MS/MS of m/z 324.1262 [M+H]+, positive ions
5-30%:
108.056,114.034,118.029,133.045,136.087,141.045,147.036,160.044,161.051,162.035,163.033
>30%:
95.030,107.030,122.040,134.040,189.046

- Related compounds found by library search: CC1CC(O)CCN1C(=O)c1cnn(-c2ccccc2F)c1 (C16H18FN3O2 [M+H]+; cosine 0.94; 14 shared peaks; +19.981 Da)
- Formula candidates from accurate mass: C19H18ClN3 (0.0 ppm), C9H16ClF2N9 (+1.2 ppm), C17H14FN5O (+2.1 ppm), C19H17NO4 (+9.8 ppm); 44 CHNOPSFCl formulas within 10 ppm
- Candidate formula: C17H14FN5O
- Interpreted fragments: 189.046 C10H6FN2O+, 161.051 C9H6FN2+, 95.030 C6H4F+
- What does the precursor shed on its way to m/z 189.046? C7H9N3
- Substructure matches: amide, benzene ring, pyrazole, pyrimidine, aryl fluoride
- Please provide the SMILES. O=C(Nc1cnc(C2CC2)nc1)c1cnn(-c2ccccc2F)c1
- Instrument: Bruker timsTOF Pro 2
- Which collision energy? 60 eV
- Collision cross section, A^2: 184.5
